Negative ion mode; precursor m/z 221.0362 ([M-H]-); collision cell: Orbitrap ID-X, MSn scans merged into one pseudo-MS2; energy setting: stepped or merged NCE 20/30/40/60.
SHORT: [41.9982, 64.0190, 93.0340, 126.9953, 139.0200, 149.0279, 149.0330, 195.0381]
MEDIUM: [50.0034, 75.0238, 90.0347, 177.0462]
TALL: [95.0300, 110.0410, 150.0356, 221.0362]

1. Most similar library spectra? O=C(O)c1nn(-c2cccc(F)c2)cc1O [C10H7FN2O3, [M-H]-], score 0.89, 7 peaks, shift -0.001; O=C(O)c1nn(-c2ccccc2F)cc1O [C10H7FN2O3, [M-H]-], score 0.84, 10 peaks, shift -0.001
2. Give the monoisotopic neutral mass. 222.0441
3. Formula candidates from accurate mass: C8H9F3N2S (-1.7 ppm), C7H12Cl2N4 (-1.9 ppm), C10H7FN2O3 (-2.7 ppm); 9 CHNOPSFCl formulas within 5 ppm
4. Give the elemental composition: C10H7FN2O3
5. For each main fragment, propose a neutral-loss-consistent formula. 177.0462 C9H6FN2O-; 95.0300 C6H4F-; 75.0238 C6H3-
6. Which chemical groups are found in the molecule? carboxylic acid, benzene ring, pyrazole, aryl fluoride
7. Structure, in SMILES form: O=C(O)c1nn(-c2ccc(F)cc2)cc1O
